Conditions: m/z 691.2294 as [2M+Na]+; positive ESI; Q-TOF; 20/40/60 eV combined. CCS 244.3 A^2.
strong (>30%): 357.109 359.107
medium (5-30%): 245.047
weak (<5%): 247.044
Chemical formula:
C16H19ClN4O2
